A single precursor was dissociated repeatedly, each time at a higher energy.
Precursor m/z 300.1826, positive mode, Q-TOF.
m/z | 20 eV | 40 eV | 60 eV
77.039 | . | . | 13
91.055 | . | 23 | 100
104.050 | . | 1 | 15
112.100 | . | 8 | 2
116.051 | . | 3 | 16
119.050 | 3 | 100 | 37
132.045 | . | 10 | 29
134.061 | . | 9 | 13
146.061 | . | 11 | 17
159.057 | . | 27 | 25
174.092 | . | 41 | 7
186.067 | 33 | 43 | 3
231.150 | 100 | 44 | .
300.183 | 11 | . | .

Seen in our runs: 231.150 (C14H19N2O+) tops the low-energy scan, 91.055 (C7H7+) tops the high-energy scan.
Which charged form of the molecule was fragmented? [M+H]+. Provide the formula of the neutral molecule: C16H21N5O. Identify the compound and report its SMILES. CC1CN(C(=O)c2ccccc2Cn2cncn2)CC(C)N1.
